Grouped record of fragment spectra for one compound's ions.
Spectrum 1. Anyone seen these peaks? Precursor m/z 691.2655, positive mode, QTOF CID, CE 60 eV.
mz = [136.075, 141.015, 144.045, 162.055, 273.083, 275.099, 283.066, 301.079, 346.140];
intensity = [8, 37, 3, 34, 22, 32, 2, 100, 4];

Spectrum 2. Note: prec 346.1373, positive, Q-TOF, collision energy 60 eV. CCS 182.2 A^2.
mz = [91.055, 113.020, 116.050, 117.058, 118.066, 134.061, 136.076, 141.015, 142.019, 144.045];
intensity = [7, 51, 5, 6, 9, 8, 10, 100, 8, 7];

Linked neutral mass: 345.1291 from 691.2655 as [2M+H]+; 345.1300 from 346.1373 as [M+H]+
1. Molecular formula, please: C18H17F2N3O2
2. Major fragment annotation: from the [M+H]+ precursor, 141.015 C7H3F2O+; 134.061 C8H8NO+; 118.066 C8H8N+; 113.020 C6H3F2+; 91.055 C7H7+
3. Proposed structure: C(C)NC(=O)N1CCc2ccc(NC(=O)c3cccc(F)c3F)cc21
